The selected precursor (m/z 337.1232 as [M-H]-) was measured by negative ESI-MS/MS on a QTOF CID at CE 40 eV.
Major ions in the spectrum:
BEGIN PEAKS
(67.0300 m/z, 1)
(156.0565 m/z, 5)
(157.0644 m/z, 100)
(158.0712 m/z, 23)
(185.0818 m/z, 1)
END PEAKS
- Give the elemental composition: C19H19ClN4
- Top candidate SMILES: Clc1ccc(C2(CNC(c3cccnc3)c3ncc[nH]3)CC2)cc1
- Putative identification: {[1-(4-chlorophenyl)cyclopropyl]methyl}[(1H-imidazol-2-yl)(pyridin-3-yl)methyl]amine
